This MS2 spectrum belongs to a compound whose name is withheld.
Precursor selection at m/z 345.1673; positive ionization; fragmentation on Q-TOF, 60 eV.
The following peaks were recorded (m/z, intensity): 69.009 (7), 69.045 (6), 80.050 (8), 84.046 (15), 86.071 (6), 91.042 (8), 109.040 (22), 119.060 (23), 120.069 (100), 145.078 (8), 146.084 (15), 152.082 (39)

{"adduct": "[M+H]+", "precursor_ion": "C16H21N6O3+", "formula": "C16H20N6O3", "smiles": "C1CN(c2ccc([N+](=O)[O-])cn2)CCN1c1nc(C)cc(OCC)n1", "name": "4-ethoxy-6-methyl-2-[4-(5-nitropyridin-2-yl)piperazin-1-yl]pyrimidine"}
